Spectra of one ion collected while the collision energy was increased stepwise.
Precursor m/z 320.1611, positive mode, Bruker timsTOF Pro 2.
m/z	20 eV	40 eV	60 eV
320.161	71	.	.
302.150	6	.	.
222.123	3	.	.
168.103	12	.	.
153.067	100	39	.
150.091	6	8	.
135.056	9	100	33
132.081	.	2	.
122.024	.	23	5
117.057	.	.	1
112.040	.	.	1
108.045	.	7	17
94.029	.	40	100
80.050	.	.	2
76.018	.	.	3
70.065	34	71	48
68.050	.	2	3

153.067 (C7H9N2O2+) dominates at low energy and 94.029 (C5H4NO+) at high energy.
Adduct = [M+H]+
Fragments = 168.103 C9H14NO2+, 153.067 C7H9N2O2+, 135.056 C7H7N2O+, 122.024 C6H4NO2+, 108.045 C6H6NO+, 94.029 C5H4NO+, 70.065 C4H8N+
Formula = C16H21N3O4
Smiles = CNC(=O)c1cc(OC2CCN(C(=O)C3(O)CCC3)C2)ccn1
